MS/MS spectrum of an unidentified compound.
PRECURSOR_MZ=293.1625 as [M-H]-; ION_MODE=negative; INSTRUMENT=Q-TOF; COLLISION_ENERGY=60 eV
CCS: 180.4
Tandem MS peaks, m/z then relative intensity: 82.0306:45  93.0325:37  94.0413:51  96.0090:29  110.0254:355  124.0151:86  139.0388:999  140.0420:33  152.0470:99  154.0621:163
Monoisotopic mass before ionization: 294.1692
Determine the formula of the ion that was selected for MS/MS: C14H21N4O3-
Assigned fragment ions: 154.0621 C6H8N3O2-, 152.0470 C6H6N3O2-, 110.0254 C5H4NO2-, 94.0413 C4H4N3-
Assignment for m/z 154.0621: C6H8N3O2-
Which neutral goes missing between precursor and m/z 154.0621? C8H13NO
What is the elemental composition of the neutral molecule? C14H22N4O3
What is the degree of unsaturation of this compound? 6
Which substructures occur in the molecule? ester, methoxy, urea, pyrazole
Give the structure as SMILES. COC(=O)c1cc(NC(=O)NCC2(C(C)C)CC2)n(C)n1
